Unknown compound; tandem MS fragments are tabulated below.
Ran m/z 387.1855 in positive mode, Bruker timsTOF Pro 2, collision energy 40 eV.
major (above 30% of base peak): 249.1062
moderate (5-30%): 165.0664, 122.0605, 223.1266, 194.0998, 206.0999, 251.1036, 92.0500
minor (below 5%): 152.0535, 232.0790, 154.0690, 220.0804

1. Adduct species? [M+H]+
2. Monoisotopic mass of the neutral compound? 386.1776
3. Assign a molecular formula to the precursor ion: C20H27N4O2S+
4. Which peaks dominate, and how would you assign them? 249.1062 C13H17N2OS+, 223.1266 C12H19N2S+, 206.0999 C12H16NS+, 194.0998 C11H16NS+, 165.0664 C8H9N2O2+, 152.0535 C8H10NS+, 122.0605 C7H8NO+, 92.0500 C6H6N+
5. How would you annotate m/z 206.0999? C12H16NS+
6. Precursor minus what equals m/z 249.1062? C7H10N2O
7. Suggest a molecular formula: C20H26N4O2S
8. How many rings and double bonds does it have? 10
9. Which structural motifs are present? methoxy, urea, pyridine, piperidine, thiazole
10. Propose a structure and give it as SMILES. COc1ccncc1CNC(=O)N1CCCC(c2nc3c(s2)CCCC3)C1
11. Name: N-[(4-methoxypyridin-3-yl)methyl]-3-(4,5,6,7-tetrahydro-1,3-benzothiazol-2-yl)piperidine-1-carboxamide
